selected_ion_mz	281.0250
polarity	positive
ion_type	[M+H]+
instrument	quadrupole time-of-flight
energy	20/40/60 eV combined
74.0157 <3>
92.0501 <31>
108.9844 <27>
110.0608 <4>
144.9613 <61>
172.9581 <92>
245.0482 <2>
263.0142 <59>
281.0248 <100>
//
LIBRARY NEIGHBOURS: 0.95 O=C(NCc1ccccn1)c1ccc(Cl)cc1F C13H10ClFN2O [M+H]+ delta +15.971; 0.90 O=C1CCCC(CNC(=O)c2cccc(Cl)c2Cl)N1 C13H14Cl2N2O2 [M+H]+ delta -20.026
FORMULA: C13H10Cl2N2O
PRECURSOR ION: C13H11Cl2N2O+
FRAGMENTS: 263.0142 C13H9Cl2N2+; 172.9581 C7H3Cl2O+; 144.9613 C6H3Cl2+; 108.9844 C6H2Cl+; 92.0501 C6H6N+; 74.0157 C6H2+
SMILES: Cc1ccnc(NC(=O)c2cc(Cl)ccc2Cl)c1
